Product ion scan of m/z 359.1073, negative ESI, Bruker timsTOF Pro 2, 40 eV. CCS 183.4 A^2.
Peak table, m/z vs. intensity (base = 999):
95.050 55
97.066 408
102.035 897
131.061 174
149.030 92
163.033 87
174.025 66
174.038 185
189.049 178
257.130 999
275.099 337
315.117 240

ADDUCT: [M-H]-
NEUTRAL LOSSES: CO2 (carbon dioxide) to 315.117
FORMULA: C18H20N2O4S
SMILES: s1cc(C(=O)O)nc1-c1cccc(CNC(=O)C2(O)CCCCC2)c1
NAME: 2-(3-{[(1-hydroxycyclohexyl)formamido]methyl}phenyl)-1,3-thiazole-4-carboxylic acid
